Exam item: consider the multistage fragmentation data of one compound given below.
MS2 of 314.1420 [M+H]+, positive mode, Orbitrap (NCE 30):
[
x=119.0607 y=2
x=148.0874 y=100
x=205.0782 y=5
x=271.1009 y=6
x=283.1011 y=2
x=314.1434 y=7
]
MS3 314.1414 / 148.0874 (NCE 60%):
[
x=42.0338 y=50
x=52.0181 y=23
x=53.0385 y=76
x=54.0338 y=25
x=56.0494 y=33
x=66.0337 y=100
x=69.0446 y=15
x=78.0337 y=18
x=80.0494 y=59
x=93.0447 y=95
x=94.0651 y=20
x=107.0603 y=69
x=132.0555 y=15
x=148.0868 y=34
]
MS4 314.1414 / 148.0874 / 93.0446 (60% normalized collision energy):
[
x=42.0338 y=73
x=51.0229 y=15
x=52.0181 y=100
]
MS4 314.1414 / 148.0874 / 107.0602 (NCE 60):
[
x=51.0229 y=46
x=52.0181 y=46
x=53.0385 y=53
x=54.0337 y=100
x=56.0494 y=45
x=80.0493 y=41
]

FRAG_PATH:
C16H17FN5O+, minus C8H7FN2O gives C8H10N3+, minus C3H5N gives C5H5N2+
C16H17FN5O+, minus C8H7FN2O gives C8H10N3+, minus C2H3N gives C6H7N2+
{"formula": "C16H16FN5O", "smiles": "Cc1ccc(N2CC(N(C)c3nc4ccc(F)cc4o3)C2)nn1", "name": "6-fluoro-N-methyl-N-[1-(6-methylpyridazin-3-yl)azetidin-3-yl]-1,3-benzoxazol-2-amine"}
